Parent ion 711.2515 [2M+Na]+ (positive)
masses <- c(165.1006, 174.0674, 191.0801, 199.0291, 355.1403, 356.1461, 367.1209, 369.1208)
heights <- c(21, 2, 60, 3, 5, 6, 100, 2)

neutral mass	344.1307
formula	C17H20N4O2S
fragments	165.1006 C7H14N2NaO+
smiles	NC(=O)C1CCCCC1NC(=O)Nc1nc(-c2ccccc2)cs1
instrument	Bruker timsTOF Pro 2
collision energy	40 eV
ccs	270.8
